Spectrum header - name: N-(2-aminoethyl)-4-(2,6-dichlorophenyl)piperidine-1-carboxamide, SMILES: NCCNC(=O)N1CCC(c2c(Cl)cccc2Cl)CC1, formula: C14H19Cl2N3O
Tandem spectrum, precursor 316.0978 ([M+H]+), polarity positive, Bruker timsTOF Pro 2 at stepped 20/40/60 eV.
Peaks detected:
- TALL, >30%: 299.0720; 230.0507; 158.9770
- MEDIUM, 5-30%: 143.0860; 178.0548; 316.0986; 142.0783; 184.9932; 213.0242; 177.0474; 115.0543; 163.0324; 128.0624; 150.0236
- SHORT, <5%: 87.0565; 149.0161; 256.0311; 141.0700
Collision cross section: 259.3
